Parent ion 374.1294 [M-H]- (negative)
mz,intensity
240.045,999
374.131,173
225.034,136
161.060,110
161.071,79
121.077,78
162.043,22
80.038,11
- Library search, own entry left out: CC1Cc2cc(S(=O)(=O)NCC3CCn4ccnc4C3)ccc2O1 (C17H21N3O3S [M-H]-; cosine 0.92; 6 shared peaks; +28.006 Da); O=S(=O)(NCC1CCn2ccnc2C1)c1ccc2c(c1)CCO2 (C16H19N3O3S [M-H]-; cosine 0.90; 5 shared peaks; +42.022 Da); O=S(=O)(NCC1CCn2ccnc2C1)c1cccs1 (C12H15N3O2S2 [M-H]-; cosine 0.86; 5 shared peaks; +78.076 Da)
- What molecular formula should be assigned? C17H21N5O3S
- Product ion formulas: 240.045 C9H10N3O3S-; 225.034 C9H9N2O3S-; 161.071 C9H9N2O-
- Rings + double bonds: 10
- Which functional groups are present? sulfonamide, benzene ring, imidazole
- Deduced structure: Cn1c(=O)n(C)c2cc(S(=O)(=O)NCC3CCn4ccnc4C3)ccc21
- Instrument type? Bruker timsTOF Pro 2
- Which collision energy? 40 eV
- Collision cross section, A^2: 194.3
